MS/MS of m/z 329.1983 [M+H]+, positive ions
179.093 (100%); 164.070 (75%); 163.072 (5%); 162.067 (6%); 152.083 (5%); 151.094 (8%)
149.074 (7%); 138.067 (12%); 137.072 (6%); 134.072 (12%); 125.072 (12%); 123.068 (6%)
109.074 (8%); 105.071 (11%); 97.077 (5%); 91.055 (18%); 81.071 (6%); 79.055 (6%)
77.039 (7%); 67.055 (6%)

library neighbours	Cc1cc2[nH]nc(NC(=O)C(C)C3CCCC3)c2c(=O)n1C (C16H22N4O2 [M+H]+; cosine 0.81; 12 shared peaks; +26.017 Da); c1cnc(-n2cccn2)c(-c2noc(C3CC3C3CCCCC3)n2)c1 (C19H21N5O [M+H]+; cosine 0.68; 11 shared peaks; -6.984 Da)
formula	C18H24N4O2
fragments	179.093 C8H11N4O+, 134.072 C7H8N3+, 91.055 C7H7+
smiles	C=CC1(CC(=O)Nc2n[nH]c3cc(C)n(C)c(=O)c23)CCCCC1
instrument	Bruker timsTOF Pro 2
collision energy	60 eV
ccs	181.4
